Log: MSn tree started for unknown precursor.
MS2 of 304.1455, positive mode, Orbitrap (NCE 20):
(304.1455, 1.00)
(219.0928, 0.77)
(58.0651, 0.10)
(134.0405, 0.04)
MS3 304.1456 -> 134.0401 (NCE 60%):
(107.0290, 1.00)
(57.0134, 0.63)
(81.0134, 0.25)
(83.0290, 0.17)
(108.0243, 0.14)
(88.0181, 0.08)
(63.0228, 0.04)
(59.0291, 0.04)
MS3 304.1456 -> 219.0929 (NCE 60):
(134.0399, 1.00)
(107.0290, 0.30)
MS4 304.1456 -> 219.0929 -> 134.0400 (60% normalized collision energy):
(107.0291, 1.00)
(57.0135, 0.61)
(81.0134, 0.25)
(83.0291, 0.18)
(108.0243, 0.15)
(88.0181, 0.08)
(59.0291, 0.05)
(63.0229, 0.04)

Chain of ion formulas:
C16H19FN3O2+ -(C8H14N2O2)-> C8H5FN+
C16H19FN3O2+ -(C4H7NO)-> C12H12FN2O+ -(C4H7NO)-> C8H5FN+
- Ion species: [M+H]+
- Deduce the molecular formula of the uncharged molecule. C16H18FN3O2
- Give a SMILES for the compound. N#Cc1ccc(CN2CCOC(C(=O)NC3CC3)C2)c(F)c1
- What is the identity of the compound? 4-[(4-cyano-2-fluorophenyl)methyl]-N-cyclopropylmorpholine-2-carboxamide
